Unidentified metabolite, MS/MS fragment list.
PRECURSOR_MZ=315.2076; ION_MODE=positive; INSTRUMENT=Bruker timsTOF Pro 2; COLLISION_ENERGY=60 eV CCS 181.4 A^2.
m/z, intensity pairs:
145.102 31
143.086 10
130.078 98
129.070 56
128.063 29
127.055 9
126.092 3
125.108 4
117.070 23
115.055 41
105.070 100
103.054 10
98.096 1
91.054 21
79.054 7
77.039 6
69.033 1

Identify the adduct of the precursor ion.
[M+H]+
Exact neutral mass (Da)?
314.1994
Which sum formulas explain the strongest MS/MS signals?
130.078 C10H10+; 129.070 C10H9+; 105.070 C8H9+
Formula:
C19H26N2O2
Can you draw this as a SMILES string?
C1CC(=O)N(CC(C)NC(=O)C2(c3cc(C)cc(C)c3)CC2)C1
